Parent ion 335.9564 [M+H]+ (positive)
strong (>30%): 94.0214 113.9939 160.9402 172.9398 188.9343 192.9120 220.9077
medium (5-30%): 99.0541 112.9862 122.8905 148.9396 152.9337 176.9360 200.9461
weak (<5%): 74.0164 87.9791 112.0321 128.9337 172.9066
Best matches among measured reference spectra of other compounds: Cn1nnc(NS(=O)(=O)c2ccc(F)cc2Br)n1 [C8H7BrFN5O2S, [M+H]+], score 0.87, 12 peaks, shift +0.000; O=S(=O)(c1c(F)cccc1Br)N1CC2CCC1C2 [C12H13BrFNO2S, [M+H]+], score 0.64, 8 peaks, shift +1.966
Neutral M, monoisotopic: 334.9488
Anyone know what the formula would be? C8H7BrFN5O2S
Label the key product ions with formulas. 172.9398 C6H3BrF+; 113.9939 C5H3FS+; 94.0214 C6H3F+
Please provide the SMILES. Cn1nnc(NS(=O)(=O)c2ccc(Br)cc2F)n1
MS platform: Bruker timsTOF Pro 2
CE: 60 eV
CCS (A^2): 158.8
